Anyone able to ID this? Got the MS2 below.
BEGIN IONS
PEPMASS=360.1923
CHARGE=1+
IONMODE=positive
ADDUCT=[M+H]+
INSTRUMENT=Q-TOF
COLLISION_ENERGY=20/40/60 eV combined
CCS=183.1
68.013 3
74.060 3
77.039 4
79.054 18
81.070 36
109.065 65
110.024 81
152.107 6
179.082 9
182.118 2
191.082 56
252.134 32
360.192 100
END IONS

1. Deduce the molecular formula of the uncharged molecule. C19H25N3O4
2. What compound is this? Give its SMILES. Cc1ocnc1C(=O)N1CCC2(C1)CN(C(=O)C1C3CCCC31)CCO2
3. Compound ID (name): 9-{bicyclo[3.1.0]hexane-6-carbonyl}-2-(5-methyl-1,3-oxazole-4-carbonyl)-6-oxa-2,9-diazaspiro[4.5]decane
